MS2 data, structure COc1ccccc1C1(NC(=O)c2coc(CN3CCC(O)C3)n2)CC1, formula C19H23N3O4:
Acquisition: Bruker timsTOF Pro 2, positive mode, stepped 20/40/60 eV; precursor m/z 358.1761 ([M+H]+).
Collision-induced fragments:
82.0652  6% "C5H8N+"
91.0547  31% "C7H7+"
100.0762  100% "C5H10NO+"
107.0496  4% "C7H7O+"
115.0547  4% "C9H7+"
117.0701  3% "C9H9+"
119.0859  6% "C9H11+"
131.0493  2% "C9H7O+"
132.0572  4% "C7H6N3+"
147.0811  37% "C10H11O+"
212.1035  3% "C9H14N3O3+"
358.1772  23% "C19H24N3O4+"
